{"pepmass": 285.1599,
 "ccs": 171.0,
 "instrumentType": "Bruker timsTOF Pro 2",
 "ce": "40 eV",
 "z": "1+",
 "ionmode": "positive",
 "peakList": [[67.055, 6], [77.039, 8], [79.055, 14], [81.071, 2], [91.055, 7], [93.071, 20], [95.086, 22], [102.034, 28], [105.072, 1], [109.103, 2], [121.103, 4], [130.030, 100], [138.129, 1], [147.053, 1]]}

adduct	[M+H]+
formula	C17H20N2O2
smiles	C1CCC12CC(CNC(=O)c1cccc(C#N)c1)CCO2
